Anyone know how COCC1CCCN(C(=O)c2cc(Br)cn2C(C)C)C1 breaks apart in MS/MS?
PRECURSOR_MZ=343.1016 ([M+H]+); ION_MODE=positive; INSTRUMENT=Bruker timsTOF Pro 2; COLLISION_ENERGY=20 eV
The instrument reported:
343.1020 339 C15H24BrN2O2+
213.9871 999 C8H9BrNO+
171.9402 23 C5H3BrNO+
156.1031 336 C8H14NO2+
102.0558 50
CCS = 170.9
